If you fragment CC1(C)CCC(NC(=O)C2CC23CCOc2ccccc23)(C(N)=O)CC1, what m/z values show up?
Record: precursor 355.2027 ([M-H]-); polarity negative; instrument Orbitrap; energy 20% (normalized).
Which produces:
strong (>30%): 169.1340 [C9H17N2O-] 355.2021 [C21H27N2O3-]
medium (5-30%): 159.0810 [C11H11O-] 195.1131 [C10H15N2O2-] 337.1918 [C21H25N2O2-]
weak (<5%): 185.0600 [C12H9O2-]
